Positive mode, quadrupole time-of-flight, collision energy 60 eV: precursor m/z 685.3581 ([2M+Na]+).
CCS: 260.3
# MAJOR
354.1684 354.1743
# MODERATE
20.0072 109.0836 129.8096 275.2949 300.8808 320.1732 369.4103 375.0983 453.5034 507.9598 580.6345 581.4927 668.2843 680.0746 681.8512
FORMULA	C17H25N5S
GROUPS	thioether, pyridine
SMILES	CSc1nnc(CCCNc2cc(C)ccn2)n1C1CCCC1
